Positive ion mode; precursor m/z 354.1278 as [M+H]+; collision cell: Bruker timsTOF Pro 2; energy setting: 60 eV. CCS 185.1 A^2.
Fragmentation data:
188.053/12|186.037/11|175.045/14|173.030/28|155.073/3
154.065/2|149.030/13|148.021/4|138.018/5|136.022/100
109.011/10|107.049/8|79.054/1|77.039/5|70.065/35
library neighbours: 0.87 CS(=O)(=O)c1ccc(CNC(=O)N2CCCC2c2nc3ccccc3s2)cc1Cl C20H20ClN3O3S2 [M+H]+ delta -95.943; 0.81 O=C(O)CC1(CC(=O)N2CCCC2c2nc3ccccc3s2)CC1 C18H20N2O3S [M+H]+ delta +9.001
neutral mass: 353.1198
formula: C19H19N3O2S
diagnostic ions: 77.039 = phenyl, 70.065 = pyrrolinium (proline/pyrrolidine immonium)
name: 2-(1,3-benzothiazol-2-yl)-N-[(3-hydroxyphenyl)methyl]pyrrolidine-1-carboxamide
smiles: c1(C2CCCN2C(=O)NCc2cccc(O)c2)nc2ccccc2s1
